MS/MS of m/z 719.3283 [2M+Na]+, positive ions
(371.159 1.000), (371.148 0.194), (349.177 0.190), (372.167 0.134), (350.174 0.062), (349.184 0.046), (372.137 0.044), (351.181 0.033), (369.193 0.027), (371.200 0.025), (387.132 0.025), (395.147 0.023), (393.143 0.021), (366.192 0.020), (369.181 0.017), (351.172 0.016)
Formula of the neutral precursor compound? C18H24N2O5. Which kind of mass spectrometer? Bruker timsTOF Pro 2. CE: 20 eV. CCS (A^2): 259.8.
